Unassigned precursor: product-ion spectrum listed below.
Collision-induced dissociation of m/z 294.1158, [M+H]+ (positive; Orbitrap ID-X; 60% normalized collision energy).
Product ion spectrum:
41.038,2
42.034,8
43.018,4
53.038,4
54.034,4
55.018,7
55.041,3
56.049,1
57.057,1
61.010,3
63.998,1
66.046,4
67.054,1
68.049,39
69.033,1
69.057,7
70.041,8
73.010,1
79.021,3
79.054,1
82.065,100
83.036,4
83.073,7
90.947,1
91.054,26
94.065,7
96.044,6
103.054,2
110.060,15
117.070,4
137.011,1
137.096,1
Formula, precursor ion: C15H20NO3S+. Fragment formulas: 110.060 C6H8NO+, 91.054 C7H7+, 82.065 C5H8N+, 69.057 C4H7N+, 68.049 C4H6N+. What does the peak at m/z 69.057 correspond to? C4H7N+. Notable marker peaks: 91.054 = benzyl/tropylium. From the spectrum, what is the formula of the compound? C15H19NO3S. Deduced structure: Cc1noc(C)c1CS(=O)(=O)c1ccc(C(C)C)cc1.
